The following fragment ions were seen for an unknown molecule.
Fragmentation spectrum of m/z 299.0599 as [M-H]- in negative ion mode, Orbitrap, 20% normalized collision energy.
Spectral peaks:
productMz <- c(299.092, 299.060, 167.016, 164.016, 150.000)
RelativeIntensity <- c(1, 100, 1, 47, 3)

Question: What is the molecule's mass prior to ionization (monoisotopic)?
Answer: 300.0681
Question: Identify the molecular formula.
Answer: C14H12N4O2S
Question: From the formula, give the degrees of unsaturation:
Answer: 11
Question: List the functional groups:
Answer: ketone, methoxy, thioether, benzene ring, imidazole, pyrimidine
Question: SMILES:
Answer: O=C(CSc1ncnc2nc[nH]c12)c1ccc(OC)cc1
